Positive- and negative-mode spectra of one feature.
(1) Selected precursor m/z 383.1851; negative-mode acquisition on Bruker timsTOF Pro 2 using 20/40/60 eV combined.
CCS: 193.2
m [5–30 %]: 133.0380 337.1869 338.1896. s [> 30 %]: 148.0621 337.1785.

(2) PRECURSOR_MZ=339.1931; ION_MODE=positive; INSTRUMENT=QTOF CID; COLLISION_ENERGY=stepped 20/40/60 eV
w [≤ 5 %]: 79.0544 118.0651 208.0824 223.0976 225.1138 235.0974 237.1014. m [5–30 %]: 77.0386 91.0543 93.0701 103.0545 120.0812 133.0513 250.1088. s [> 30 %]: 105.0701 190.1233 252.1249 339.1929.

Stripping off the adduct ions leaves 338.1869 from 383.1851 as [M+HCOO]-; 338.1858 from 339.1931 as [M+H]+.
1. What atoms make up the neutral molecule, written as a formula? C18H22N6O
2. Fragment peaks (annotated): from the [M+HCOO]- precursor, 338.1896 C18H22N6O-, 337.1785 C18H21N6O-, 148.0621 C6H6N5-
3. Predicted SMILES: Cn1ncc2c(NCc3ccccc3CN3CCC(O)C3)ncnc21
